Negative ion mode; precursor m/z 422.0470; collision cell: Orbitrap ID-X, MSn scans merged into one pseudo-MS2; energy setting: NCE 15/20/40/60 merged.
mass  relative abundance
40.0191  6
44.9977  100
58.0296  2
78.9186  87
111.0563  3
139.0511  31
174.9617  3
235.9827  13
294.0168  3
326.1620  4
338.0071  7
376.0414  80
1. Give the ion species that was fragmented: [M+HCOO]-
2. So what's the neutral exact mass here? 377.0487
3. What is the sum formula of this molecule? C15H16BrN5O2
4. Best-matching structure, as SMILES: CN1CCC(NC(=O)Nc2cnn(-c3ccccc3Br)c2)C1=O
